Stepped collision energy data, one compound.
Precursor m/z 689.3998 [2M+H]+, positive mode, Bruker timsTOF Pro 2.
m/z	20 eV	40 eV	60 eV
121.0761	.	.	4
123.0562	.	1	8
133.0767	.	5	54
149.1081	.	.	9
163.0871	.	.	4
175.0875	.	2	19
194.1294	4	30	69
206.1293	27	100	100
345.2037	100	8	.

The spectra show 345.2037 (C17H25N6O2+) as the strongest signal at low energy, with 206.1293 (C11H16N3O+) taking its place at high energy.
{"fragments": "345.2037 C17H25N6O2+, 206.1293 C11H16N3O+, 194.1294 C10H16N3O+, 175.0875 C10H11N2O+, 133.0767 C8H9N2+", "formula": "C17H24N6O2", "smiles": "Cc1[nH]nc(C(=O)NCC2CCC(=O)N(C)C2c2cnn(C)c2)c1C"}
